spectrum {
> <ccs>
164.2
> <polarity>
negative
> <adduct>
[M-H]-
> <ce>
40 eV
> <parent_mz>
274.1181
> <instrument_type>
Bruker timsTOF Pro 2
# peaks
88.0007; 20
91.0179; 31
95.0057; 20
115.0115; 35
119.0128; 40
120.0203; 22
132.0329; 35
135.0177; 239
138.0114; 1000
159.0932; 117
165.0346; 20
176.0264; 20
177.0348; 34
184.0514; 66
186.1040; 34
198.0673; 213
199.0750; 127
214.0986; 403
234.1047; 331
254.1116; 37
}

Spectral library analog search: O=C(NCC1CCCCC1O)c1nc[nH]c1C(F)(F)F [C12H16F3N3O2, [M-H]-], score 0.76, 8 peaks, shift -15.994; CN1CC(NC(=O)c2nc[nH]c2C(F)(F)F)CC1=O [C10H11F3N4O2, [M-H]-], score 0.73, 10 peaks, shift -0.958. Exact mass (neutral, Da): 275.1245. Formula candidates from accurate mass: C14H20ClF2N (+0.5 ppm), C9H17F4N3O2 (-1.1 ppm), C9H18ClN7O (-2.8 ppm), C12H16F3N3O (+3.0 ppm), C9H17N5O5 (+8.8 ppm); 16 CHNOPSFCl formulas within 10 ppm. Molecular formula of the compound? C12H16F3N3O. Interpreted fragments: 254.1116 C12H14F2N3O-, 234.1047 C12H13FN3O-, 214.0986 C12H12N3O-, 138.0114 C5HFN3O-, 135.0177 C4H2F3N2-. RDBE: 5. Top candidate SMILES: CC1(C)CCC(NC(=O)c2nc[nH]c2C(F)(F)F)C1. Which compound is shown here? N-(3,3-dimethylcyclopentyl)-5-(trifluoromethyl)-1H-imidazole-4-carboxamide.
